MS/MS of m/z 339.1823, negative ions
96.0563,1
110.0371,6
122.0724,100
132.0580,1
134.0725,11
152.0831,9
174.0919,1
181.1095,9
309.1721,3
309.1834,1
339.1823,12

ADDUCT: [M-H]-
CANDIDATE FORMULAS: C16H28ClF3N2 (+0.8 ppm), C19H24N4O2 (-1.0 ppm), C14H25ClN8 (+1.5 ppm), C14H27F3N4S (-3.8 ppm); 35 CHNOPSFCl formulas within 10 ppm
FORMULA: C19H24N4O2
PRECURSOR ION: C19H23N4O2-
GROUPS: amide; benzene ring
SMILES: Cc1nnc(C2OCCC2CNC(=O)C2(c3ccccc3C)CC2)[nH]1
INSTRUMENT: Bruker timsTOF Pro 2
COLLISION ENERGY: 40 eV
CCS: 192.9
